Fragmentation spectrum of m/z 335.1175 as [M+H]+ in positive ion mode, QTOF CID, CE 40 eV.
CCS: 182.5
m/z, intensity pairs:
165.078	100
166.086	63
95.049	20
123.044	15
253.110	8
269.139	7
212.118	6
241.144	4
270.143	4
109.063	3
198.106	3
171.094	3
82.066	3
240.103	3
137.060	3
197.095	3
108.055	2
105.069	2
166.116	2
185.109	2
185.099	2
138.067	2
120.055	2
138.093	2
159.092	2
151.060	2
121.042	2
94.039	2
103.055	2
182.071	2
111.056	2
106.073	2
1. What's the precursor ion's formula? C15H19N4O3S+
2. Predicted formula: C15H18N4O3S
3. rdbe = 9
4. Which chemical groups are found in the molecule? lactam, aniline nitrogen, sulfonamide, benzene ring, pyrazole
5. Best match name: 3-ethyl-N-{5-methyl-4-oxo-4H,5H,6H,7H-pyrazolo[1,5-a]pyrazin-2-yl}benzene-1-sulfonamide
6. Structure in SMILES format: CCc1cccc(S(=O)(=O)Nc2cc3n(n2)CCN(C)C3=O)c1
